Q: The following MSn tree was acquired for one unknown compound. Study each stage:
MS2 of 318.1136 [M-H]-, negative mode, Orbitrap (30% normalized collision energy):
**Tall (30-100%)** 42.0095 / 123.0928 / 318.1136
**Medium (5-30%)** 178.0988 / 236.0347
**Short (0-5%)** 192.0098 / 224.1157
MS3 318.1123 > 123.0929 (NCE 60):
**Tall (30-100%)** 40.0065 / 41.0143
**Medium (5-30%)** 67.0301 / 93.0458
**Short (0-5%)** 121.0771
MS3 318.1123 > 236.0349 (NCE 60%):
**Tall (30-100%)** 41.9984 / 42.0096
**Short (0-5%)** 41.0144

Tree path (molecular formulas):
C15H17ClN5O- -(C6H10)-> C9H7ClN5O-
Molecular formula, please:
C15H18ClN5O
Identify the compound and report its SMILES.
O=C(NCc1nnnn1C1CCCCC1)c1ccccc1Cl
